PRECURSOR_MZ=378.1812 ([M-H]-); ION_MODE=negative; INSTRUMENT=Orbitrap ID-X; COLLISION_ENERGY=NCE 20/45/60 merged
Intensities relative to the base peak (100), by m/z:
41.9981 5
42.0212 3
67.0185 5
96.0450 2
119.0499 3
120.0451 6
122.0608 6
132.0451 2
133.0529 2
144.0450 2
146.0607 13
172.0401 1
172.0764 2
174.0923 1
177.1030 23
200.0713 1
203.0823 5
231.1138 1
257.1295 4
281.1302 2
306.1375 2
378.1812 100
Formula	C22H25N3O3
Smiles	CN(C)C(=O)Cc1ccc(NC(=O)C2CCCN2C(=O)c2ccccc2)cc1
